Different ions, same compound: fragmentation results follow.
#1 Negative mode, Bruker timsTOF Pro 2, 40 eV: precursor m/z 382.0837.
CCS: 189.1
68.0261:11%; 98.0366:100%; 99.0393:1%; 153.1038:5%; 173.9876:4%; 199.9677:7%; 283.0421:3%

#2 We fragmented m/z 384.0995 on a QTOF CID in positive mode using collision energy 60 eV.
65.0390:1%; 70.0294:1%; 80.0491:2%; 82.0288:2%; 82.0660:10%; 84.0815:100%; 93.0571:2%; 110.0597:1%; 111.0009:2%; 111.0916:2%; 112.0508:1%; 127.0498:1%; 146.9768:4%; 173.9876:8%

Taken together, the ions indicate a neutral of 383.0910 from 382.0837 as [M-H]-, 383.0922 from 384.0995 as [M+H]+.
FORMULA	C16H19Cl2N5O2
FRAGMENTS	from the [M+H]+ precursor, 173.9876 C7H6Cl2N+, 146.9768 C6H5Cl2+, 84.0815 C5H10N+, 82.0660 C5H8N+
SMILES	Cc1cc(Cl)c(NC(=O)N2CCCC(n3cc(CO)nn3)C2)cc1Cl
